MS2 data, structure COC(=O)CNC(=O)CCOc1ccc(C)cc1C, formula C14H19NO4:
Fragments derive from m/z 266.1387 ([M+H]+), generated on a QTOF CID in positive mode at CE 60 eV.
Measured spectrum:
105.0702,1000 C8H9+
77.0387,751 C6H5+
79.0543,661 C6H7+
103.0545,503 C8H7+
91.0543,101 C7H7+
115.0530,30 C9H7+
135.0822,27 C9H11O+
104.0624,25 C8H8+
Collision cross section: 165.8
